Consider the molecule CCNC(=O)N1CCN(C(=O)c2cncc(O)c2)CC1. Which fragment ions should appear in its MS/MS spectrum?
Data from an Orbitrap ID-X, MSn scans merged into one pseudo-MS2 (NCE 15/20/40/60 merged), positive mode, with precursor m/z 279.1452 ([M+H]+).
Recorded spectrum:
(53.0022, 0.06)  (76.0181, 0.09)  (94.0286, 1.00)  (112.0390, 0.31)  (122.0236, 0.91)  (165.0659, 0.29)  (208.1082, 0.99)  (279.1457, 0.15)
